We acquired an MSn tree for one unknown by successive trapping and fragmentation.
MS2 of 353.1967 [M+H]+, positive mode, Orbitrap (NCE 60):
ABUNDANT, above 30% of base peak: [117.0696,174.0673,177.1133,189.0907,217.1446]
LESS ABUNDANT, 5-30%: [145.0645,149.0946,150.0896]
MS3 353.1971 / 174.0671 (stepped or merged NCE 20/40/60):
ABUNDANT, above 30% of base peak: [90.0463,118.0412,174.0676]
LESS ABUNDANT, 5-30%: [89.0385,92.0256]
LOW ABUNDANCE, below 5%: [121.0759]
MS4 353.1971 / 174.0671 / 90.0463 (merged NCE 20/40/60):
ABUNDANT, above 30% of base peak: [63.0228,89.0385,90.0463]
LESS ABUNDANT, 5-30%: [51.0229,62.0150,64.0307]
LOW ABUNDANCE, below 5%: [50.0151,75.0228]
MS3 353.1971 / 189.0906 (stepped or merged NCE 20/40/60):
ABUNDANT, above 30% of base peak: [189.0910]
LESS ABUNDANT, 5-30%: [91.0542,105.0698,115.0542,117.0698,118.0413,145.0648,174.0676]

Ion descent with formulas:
C20H25N4O2+, minus C8H12N4 gives C12H13O2+
Formula: C20H24N4O2
Smiles: c1nc(N2CCCC2)cc(N2CCCC2c2ccc3c(c2)OCCO3)n1
